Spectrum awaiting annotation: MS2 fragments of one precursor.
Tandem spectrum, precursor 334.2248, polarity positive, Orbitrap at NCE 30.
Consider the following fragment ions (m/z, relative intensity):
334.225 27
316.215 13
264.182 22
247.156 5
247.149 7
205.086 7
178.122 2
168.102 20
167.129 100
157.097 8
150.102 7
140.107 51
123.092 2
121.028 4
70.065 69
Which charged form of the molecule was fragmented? [M+H]+
Which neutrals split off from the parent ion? H2O (water) to 316.215
Suggest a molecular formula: C17H27N5O2
Best-matching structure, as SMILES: CCCC(=O)N1CCCC1C(=O)NCc1nnc2n1CCCCC2
